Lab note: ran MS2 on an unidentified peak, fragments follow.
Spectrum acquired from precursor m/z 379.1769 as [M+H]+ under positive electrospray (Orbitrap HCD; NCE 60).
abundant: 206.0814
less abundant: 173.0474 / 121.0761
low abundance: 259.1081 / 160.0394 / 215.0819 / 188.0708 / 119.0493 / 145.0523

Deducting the [M+H]+ adduct from the precursor gives 379.1769 - 1.0073 = 378.1696 Da.
45 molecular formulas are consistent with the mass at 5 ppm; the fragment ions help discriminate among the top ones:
C14H22N10OS -0.7 ppm, 100%
C21H22N4O3 +1.1 ppm, 100%
C18H23FN4O4 -1.9 ppm, 100%
C19H27N2O4P -3.2 ppm, 100%
C20H27ClN2O3 -3.7 ppm, 100%
Rather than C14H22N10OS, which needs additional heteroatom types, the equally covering C21H22N4O3 is selected (+1.1 ppm, RDBE 13).
Annotated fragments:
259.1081 C14H15N2O3+, loss of C7H8N2
215.0819 C12H11N2O2+, loss of C9H12N2O
173.0474 C10H7NO2+, loss of C11H16N3O
121.0761 C7H9N2+, loss of C14H14N2O3
Top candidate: 4,6-dimethoxy-2-[4-(pyridin-2-yl)piperazine-1-carbonyl]quinoline, C21H22N4O3, SMILES COc1ccc2nc(C(=O)N3CCN(c4ccccn4)CC3)cc(OC)c2c1
